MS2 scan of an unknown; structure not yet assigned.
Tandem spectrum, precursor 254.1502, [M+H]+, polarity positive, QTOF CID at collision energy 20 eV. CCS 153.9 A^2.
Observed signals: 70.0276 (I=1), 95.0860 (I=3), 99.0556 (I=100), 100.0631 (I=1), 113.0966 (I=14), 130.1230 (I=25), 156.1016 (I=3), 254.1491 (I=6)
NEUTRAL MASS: 253.1426
PRECURSOR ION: C12H20N3O3+
FORMULA: C12H19N3O3
NAME: 1-[1-(oxan-2-yl)ethyl]-3-[(1,2-oxazol-3-yl)methyl]urea
SMILES: CC(NC(=O)NCc1ccon1)C1CCCCO1
